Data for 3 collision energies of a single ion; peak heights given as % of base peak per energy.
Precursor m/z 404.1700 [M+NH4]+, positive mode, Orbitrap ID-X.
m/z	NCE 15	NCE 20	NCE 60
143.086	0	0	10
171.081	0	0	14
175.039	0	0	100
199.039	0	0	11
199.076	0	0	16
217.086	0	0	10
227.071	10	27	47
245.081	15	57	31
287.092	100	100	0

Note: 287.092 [C16H15O5+] is the top peak at low CE, replaced by 175.039 [C10H7O3+] once the energy is high.
What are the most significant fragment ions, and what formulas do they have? 287.092 C16H15O5+, 245.081 C14H13O4+, 227.071 C14H11O3+, 217.086 C13H13O3+, 199.076 C13H11O2+, 199.039 C12H7O3+, 175.039 C10H7O3+, 171.081 C12H11O+. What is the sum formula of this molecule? C21H22O7. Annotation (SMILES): CC=C(C)C(=O)OC1c2c(ccc3ccc(=O)oc23)OC(C)(C)C1OC(C)=O. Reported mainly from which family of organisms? Apiaceae.
